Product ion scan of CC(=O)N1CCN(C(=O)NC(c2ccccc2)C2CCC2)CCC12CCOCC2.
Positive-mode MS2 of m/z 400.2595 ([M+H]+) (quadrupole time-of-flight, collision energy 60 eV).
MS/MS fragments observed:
tall (>30%):
86.0599	91.0543
medium (5-30%):
81.0697	87.0550	99.0557
short (<5%):
67.0538	79.0540	117.0701
Collision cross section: 192.9
